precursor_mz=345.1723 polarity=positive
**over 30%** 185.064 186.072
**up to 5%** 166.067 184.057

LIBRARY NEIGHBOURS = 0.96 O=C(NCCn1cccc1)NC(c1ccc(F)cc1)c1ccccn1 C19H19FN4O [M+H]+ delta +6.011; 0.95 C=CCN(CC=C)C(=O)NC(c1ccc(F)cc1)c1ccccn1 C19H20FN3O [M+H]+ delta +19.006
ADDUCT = [M+H]+
NEUTRAL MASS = 344.1649
CANDIDATE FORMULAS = C18H21FN4O2 (+0.5 ppm), C13H24F4N4S (-2.2 ppm), C20H24O5 (+7.7 ppm), C14H17FN10 (+8.3 ppm); 51 CHNOPSFCl formulas within 10 ppm
FORMULA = C18H21FN4O2
SMILES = CC(NC(=O)NC(c1cccc(F)c1)c1ccccn1)C(=O)N(C)C
INSTRUMENT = Bruker timsTOF Pro 2
COLLISION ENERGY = 60 eV
CCS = 181.5
